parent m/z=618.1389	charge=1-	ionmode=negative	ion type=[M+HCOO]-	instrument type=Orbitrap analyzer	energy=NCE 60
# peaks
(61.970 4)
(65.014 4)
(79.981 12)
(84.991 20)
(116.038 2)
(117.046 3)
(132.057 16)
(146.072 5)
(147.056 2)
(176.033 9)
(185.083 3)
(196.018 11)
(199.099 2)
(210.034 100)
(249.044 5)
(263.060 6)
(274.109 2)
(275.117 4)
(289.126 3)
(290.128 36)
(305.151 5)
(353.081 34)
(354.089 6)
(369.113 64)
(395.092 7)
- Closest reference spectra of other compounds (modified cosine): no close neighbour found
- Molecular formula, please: C25H22F3N7O4S
- Assign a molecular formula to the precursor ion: C26H23F3N7O6S-
- Which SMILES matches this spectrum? CN(c1ccc(NC(=O)Nc2ccc(OC(F)(F)F)cc2)cc1)c1ccnc(Nc2cccc(S(N)(=O)=O)c2)n1
